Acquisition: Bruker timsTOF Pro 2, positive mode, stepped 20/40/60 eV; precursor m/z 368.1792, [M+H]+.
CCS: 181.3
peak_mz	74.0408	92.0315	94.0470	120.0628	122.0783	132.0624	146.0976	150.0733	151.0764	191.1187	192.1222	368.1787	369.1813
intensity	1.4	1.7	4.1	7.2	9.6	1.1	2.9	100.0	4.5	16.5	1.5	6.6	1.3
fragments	150.0733 C6H10F2NO+; 122.0783 C5H10F2N+; 120.0628 C5H8F2N+; 94.0470 C3H6F2N+
formula	C18H23F2N3O3
rdbe	8
groups	amide; lactam; tertiary amine; benzene ring; morpholine
smiles	C1(NC(=O)C2COCCN2CC(F)F)CCCN(c2ccccc2)C1=O
